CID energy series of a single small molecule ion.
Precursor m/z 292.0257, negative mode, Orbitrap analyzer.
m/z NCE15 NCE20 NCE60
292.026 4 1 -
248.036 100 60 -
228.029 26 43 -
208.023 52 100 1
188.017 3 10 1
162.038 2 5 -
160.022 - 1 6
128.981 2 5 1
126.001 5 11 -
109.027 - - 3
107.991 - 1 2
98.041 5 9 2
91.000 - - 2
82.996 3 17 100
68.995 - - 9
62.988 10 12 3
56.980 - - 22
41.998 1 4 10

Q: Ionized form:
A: [M-H]-
Q: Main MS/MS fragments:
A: 248.036 C10H9F3NOS-; 228.029 C10H8F2NOS-; 208.023 C7H5F3NO3-; 188.017 C7H4F2NO3-; 41.998 CNO-
Q: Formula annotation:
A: C11H10F3NO3S
Q: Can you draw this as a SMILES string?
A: O=C(c1cccs1)N1CCC(C(=O)O)(C(F)(F)F)C1
